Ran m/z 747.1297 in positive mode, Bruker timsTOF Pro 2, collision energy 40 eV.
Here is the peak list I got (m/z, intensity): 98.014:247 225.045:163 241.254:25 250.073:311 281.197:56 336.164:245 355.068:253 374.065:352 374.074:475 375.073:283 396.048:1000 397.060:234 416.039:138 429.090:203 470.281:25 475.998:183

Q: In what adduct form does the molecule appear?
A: [2M+H]+
Q: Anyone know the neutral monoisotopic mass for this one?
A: 373.0596
Q: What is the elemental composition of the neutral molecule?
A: C16H14F3NO4S
